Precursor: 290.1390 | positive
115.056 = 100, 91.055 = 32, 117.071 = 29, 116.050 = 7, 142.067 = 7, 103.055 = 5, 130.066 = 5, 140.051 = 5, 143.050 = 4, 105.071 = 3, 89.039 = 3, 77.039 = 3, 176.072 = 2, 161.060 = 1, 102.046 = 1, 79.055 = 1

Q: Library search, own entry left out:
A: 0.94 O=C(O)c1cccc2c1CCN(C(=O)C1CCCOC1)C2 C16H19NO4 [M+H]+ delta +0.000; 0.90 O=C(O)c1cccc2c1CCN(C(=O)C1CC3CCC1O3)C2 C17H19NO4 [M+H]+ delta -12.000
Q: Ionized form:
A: [M+H]+
Q: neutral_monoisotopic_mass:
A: 289.1314
Q: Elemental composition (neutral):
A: C16H19NO4
Q: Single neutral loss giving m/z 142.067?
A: C6H12O4
Q: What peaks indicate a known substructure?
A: 91.055 = benzyl/tropylium, 77.039 = phenyl
Q: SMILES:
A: O=C(O)c1cccc2c1CCN(C(=O)C1CCOCC1)C2
Q: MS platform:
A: Bruker timsTOF Pro 2
Q: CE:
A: 60 eV
Q: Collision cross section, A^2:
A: 167.3
